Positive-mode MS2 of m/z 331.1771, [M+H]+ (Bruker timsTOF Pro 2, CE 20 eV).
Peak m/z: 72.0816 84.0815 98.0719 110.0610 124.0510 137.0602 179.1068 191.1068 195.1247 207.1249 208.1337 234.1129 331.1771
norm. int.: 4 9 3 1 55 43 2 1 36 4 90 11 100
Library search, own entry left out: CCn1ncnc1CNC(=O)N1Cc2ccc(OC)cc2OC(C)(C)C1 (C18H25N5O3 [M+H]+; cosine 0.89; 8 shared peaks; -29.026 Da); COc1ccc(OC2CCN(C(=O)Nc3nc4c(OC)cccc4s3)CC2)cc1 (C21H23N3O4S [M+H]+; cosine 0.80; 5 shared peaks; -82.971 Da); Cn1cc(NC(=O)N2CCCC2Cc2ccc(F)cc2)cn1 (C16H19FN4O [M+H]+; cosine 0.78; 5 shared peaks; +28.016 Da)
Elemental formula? C17H22N4O3
Substructure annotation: methoxy; urea; benzene ring; pyrazole
Structure, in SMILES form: COc1ccc2c(c1)OC(C)(C)CN(C(=O)Nc1cnn(C)c1)C2
Proposed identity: 8-methoxy-2,2-dimethyl-N-(1-methyl-1H-pyrazol-4-yl)-2,3,4,5-tetrahydro-1,4-benzoxazepine-4-carboxamide
